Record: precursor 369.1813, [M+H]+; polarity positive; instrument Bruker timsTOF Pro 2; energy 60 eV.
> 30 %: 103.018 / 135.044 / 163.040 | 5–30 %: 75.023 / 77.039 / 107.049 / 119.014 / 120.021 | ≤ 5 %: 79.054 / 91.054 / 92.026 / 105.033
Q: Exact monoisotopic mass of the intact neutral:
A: 368.1736
Q: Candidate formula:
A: C21H24N2O4
Q: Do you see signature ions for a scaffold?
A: 77.039 = phenyl
Q: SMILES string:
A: COC(=O)c1ccc(C(=O)NCc2ccc(CN3CCOCC3)cc2)cc1
Q: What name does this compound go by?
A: methyl 4-[({4-[(morpholin-4-yl)methyl]phenyl}methyl)carbamoyl]benzoate
